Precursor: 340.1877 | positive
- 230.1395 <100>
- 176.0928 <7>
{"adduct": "[M+H]+", "formula": "C17H21N7O", "fragments": "230.1395 C12H16N5+, 176.0928 C8H10N5+", "groups": "piperidine, pyrazole, pyrimidine", "smiles": "Cc1cnc(OCC2CCCN(c3ncnc4c3cnn4C)C2)nc1", "instrument": "Orbitrap ID-X", "collision_energy": "30% (normalized)"}
